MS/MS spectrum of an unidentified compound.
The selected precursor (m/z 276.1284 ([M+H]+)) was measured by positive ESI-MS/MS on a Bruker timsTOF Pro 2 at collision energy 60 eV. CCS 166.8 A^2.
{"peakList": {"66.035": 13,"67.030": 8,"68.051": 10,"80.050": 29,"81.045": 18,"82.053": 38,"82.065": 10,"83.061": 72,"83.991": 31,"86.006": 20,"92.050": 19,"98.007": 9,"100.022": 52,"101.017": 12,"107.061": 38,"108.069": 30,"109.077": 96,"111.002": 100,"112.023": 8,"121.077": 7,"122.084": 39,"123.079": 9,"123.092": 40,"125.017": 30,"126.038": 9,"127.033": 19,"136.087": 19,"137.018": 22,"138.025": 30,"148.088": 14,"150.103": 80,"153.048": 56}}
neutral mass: 275.1205
fragments: 153.048 C7H9N2S+; 150.103 C8H12N3+; 111.002 C4H3N2S+; 109.077 C6H9N2+; 83.061 C4H7N2+
formula: C13H17N5S
rdbe: 8
smiles: Cc1cc(N2CCN(c3nccs3)CC2)nc(C)n1
